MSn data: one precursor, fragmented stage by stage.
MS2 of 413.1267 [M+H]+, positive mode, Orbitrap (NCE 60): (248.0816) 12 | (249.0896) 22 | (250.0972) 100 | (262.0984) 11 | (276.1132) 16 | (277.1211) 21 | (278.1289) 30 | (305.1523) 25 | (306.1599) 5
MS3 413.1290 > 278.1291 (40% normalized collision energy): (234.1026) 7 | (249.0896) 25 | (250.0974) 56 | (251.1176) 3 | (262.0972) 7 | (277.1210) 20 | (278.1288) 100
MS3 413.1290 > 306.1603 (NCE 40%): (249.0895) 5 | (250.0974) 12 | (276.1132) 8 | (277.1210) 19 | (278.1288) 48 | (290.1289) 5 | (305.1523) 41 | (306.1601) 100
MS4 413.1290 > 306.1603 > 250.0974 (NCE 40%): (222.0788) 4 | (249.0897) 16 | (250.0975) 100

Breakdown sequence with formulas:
C20H21N4O4S+ -(CHNO3S)-> C19H20N3O+ -(C4H8)-> C15H12N3O+
FORMULA: C20H20N4O4S
SMILES: CCn1c(=O)n(CC)c2cc(NC3=C(C(N)=O)S(=O)(=O)c4ccccc43)ccc21
NAME: 3-[(1,3-DIETHYL-2-OXO-2,3-DIHYDRO-1H-1,3-BENZIMIDAZOL-5-YL)AMINO]-1,1-DIOXO-1H-1-BENZOTHIOPHENE-2-CARBOXAMIDE
